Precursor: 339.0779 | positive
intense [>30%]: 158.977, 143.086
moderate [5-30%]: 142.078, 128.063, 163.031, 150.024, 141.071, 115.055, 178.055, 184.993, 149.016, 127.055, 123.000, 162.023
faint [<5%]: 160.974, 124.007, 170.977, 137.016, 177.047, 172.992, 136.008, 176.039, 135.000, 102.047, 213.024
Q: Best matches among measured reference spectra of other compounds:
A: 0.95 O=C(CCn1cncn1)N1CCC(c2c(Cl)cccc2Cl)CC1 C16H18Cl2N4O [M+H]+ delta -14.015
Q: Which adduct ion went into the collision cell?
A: [M+H]+
Q: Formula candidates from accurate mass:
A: C15H16Cl2N4O (+1.5 ppm), C15H15ClF4O2 (+2.8 ppm), C18H14ClF3O (+6.2 ppm), C10H16ClFN6O2S (-6.4 ppm), C26H10O (-7.5 ppm); 110 CHNOPSFCl formulas within 10 ppm
Q: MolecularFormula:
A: C15H16Cl2N4O
Q: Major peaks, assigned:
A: 158.977 C7H5Cl2+; 143.086 C11H11+; 142.078 C11H10+
Q: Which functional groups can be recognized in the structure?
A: amide, benzene ring, piperidine, aryl chloride
Q: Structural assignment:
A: Cn1nncc1C(=O)N1CCC(c2c(Cl)cccc2Cl)CC1
Q: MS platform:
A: Bruker timsTOF Pro 2
Q: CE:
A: 60 eV
Q: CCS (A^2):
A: 180.4
